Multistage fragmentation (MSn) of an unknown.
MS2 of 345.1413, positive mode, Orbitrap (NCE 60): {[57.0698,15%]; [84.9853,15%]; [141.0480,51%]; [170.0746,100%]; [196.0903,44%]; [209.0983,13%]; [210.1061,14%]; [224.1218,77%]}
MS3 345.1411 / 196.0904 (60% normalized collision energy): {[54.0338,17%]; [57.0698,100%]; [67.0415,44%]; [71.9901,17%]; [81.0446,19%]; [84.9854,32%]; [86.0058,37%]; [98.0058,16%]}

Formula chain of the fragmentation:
C14H25N4O2S2+, minus C5H11NO2S gives C9H14N3S+
- What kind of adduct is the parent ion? [M+H]+
- Formula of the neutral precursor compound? C14H24N4O2S2
- What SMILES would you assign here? C1CCN(c2nnc(C(C)(C)C)s2)CC1NS(=O)(=O)C1CC1
